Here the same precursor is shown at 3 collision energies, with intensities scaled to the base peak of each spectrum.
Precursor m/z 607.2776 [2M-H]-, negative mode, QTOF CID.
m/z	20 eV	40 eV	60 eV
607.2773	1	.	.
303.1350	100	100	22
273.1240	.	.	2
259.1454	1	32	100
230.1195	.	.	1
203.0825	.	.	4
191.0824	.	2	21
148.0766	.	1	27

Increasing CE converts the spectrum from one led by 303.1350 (C16H19N2O4-) to one led by 259.1454 (C15H19N2O2-).
What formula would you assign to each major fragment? 303.1350 C16H19N2O4-; 259.1454 C15H19N2O2-; 191.0824 C10H11N2O2-; 148.0766 C9H10NO-
Q: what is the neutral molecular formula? C16H20N2O4
SMILES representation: CC(=O)NCc1ccc(C(=O)N2CCC(C)(C(=O)O)C2)cc1
